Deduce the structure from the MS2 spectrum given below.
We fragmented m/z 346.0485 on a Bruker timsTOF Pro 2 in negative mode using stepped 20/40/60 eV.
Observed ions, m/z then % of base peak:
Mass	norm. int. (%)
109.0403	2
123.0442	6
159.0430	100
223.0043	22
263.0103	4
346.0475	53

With [M-H]- as the ion type, we get M = 346.0485 + 1.0073 = 347.0558.
Accurate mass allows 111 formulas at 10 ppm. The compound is C13H12F3N3O3S (+1.8 ppm, 8 rings plus double bonds).
Here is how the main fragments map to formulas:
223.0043 C8H6F3O2S-, loss of C5H5N3O
159.0430 C8H6F3-, loss of C5H5N3O3S
Substructures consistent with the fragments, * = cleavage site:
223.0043 *S(=O)(=O)Cc1ccccc1C(F)(F)F
159.0430 *Cc1ccccc1C(F)(F)F
Thus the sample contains N-(5-cyclopropyl-1,2,4-oxadiazol-3-yl)-1-[2-(trifluoromethyl)phenyl]methanesulfonamide (C13H12F3N3O3S), drawn as O=S(=O)(Cc1ccccc1C(F)(F)F)Nc1noc(C2CC2)n1.
